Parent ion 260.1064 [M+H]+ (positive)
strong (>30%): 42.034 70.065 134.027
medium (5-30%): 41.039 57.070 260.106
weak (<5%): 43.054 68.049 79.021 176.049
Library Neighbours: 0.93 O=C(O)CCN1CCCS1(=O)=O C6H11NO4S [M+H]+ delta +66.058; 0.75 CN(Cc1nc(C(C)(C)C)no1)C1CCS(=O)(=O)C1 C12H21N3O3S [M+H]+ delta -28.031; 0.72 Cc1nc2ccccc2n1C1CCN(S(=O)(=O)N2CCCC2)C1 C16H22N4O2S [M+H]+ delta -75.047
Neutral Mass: 259.0991
Formula: C10H17N3O3S
Precursor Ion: C10H18N3O3S+
Diagnostic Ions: 57.070 = butyl cation
Groups: sulfonamide
Smiles: CC(C)(C)c1nc(CN2CCCS2(=O)=O)no1
Instrument: Orbitrap ID-X, MSn scans merged into one pseudo-MS2
Collision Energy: merged NCE 20/30/40/60
